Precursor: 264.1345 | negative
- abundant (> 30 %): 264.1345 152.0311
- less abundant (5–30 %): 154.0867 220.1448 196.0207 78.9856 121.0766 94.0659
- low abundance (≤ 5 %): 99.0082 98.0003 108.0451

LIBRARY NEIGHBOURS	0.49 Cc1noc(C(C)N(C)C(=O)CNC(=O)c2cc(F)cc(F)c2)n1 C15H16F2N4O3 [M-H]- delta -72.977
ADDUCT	[M-H]-
FORMULA	C13H19N3O3
FRAGMENTS	220.1448 C12H18N3O-, 154.0867 C8H12NO2-, 121.0766 C7H9N2-, 99.0082 C4H3O3-, 94.0659 C6H8N-
NEUTRAL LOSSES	CO2 (carbon dioxide) to 220.1448
SMILES	Cn1cc(C2C(C(=O)O)CC(=O)N2C(C)(C)C)cn1
INSTRUMENT	Orbitrap ID-X
COLLISION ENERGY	NCE 30
